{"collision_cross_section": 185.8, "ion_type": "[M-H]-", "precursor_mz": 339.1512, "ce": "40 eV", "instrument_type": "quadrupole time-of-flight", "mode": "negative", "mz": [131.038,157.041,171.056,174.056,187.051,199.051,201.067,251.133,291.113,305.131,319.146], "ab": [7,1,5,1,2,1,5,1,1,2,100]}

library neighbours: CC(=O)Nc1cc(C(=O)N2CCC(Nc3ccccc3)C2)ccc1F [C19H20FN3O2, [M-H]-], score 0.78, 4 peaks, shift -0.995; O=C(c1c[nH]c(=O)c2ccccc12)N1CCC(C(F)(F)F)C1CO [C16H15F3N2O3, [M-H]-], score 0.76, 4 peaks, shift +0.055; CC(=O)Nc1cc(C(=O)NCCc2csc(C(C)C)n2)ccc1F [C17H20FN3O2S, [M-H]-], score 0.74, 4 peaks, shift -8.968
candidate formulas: C20H21FN2O2 (-0.7 ppm), C13H18F2N8O (+3.9 ppm), C16H25N2O4P (+9.7 ppm); 45 CHNOPSFCl formulas within 10 ppm
formula: C20H21FN2O2
smiles: c1cc(C(=O)N2CCC(c3ccccc3C)C2)cc(NC(C)=O)c1F
